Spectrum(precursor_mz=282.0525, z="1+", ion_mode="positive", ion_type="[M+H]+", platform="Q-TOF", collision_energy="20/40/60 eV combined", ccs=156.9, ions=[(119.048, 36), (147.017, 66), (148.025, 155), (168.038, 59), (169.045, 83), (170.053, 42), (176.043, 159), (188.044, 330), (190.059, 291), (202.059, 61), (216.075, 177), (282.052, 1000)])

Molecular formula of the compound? C9H10F3N3O2S
Please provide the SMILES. O=S1(=O)CCN(c2nccc(C(F)(F)F)n2)CC1
